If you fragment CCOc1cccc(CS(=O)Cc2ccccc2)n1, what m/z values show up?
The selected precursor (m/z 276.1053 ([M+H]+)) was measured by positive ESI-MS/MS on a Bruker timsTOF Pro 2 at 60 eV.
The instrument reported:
Strong, above 30% of base peak | 91.042, 109.053
Medium, 5-30% | 80.050
Weak, below 5% | 81.058
CCS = 157.3
